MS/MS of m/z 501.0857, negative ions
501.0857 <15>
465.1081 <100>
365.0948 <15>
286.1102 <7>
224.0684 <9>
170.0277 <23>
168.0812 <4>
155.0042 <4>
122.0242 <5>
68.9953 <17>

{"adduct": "[M+Cl]-", "neutral_mass": "466.1174", "formula": "C22H21F3N2O4S", "precursor_ion": "C22H21ClF3N2O4S-", "name": "Esaxerenone", "smiles": "Cc1c(C(=O)Nc2ccc(S(C)(=O)=O)cc2)cn(CCO)c1-c1ccccc1C(F)(F)F", "instrument": "Orbitrap ID-X", "collision_energy": "merged NCE 20/30/60"}
